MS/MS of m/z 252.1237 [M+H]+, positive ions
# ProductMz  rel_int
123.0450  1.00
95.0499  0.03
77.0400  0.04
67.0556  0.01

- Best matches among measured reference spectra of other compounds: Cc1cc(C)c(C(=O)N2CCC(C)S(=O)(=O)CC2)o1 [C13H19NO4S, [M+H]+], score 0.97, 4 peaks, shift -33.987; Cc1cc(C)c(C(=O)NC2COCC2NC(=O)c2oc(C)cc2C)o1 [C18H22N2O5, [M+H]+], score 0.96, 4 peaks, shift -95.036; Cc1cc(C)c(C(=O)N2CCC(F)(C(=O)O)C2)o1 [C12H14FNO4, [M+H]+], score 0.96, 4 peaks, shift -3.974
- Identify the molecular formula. C13H17NO4
- Which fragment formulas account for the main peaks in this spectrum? 123.0450 C7H7O2+, 77.0400 C6H5+
- Output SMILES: Cc1cc(C)c(C(=O)N2CCC(C)(C(=O)O)C2)o1
- Instrument: Bruker timsTOF Pro 2
- Collision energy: 60 eV
- CCS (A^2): 155.2
